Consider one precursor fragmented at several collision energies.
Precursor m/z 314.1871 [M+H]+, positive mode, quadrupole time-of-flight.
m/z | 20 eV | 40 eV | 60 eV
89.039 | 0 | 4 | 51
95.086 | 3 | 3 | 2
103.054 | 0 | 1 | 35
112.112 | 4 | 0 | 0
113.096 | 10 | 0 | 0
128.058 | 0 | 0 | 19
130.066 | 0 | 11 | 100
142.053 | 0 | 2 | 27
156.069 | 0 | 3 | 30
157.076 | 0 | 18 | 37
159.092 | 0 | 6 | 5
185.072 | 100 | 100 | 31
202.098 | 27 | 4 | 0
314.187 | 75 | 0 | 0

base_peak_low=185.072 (C11H9N2O+); base_peak_high=130.066 (C9H8N+)
Question: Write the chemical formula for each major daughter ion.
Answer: 202.098 C11H12N3O+, 185.072 C11H9N2O+, 157.076 C10H9N2+, 156.069 C10H8N2+, 142.053 C9H6N2+, 130.066 C9H8N+, 103.054 C8H7+, 89.039 C7H5+
Question: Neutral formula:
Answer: C18H23N3O2
Question: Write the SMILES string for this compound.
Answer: Cc1cc(C(=O)NCC2(C)CCCCO2)ccc1-n1cccn1
